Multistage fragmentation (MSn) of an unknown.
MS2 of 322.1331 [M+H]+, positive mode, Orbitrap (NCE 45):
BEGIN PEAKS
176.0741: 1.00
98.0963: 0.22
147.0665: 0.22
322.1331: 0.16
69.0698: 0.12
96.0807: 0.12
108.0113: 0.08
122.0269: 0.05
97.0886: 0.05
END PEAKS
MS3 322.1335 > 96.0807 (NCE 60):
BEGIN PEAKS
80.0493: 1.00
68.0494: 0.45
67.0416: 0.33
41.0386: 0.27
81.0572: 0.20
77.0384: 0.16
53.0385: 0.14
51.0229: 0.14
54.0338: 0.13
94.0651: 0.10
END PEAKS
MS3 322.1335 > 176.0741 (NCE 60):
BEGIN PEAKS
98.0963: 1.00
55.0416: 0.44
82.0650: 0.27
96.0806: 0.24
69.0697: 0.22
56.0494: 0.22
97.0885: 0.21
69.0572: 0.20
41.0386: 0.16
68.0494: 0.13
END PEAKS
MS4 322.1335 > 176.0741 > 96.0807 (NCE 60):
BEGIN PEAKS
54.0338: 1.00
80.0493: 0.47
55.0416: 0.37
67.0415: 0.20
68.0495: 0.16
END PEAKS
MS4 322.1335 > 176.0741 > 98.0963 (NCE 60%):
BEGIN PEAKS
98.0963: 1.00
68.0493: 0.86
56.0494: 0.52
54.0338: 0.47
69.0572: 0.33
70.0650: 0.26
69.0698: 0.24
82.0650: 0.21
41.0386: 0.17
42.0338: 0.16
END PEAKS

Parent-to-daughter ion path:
C14H20N5O2S+ -(C8H10N4O2S)-> C6H10N+
C14H20N5O2S+ -(C7H6N4)-> C7H14NO2S+ -(CH4O2S)-> C6H10N+
C14H20N5O2S+ -(C7H6N4)-> C7H14NO2S+ -(CH2O2S)-> C6H12N+
Q: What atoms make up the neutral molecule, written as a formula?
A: C14H19N5O2S
Q: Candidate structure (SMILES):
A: CS(=O)(=O)N1CCC(CNc2ncnc3cnccc23)CC1
